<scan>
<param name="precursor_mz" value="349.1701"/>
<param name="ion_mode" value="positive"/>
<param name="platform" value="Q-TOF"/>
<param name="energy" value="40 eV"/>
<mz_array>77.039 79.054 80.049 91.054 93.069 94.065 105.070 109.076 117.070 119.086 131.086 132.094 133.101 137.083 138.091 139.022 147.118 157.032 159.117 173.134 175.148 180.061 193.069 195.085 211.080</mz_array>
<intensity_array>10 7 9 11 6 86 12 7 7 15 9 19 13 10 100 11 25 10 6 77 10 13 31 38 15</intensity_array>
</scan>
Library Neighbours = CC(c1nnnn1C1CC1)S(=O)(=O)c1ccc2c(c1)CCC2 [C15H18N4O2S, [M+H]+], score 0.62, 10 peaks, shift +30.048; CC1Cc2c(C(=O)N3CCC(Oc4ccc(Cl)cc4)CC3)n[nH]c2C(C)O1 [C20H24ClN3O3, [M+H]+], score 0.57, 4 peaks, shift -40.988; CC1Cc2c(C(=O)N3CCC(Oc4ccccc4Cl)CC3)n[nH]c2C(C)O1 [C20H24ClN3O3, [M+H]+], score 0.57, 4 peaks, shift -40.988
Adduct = [M+H]+
Formula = C17H24N4O2S
Fragments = 195.085 C11H15OS+; 193.069 C11H13OS+; 147.118 C11H15+
Diagnostic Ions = 77.039 = phenyl
Smiles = Cc1ccc(C(C)(C)C)cc1S(=O)(=O)C(C)c1nnnn1C1CC1
Name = 5-[1-(5-tert-butyl-2-methylbenzenesulfonyl)ethyl]-1-cyclopropyl-1H-1,2,3,4-tetrazole
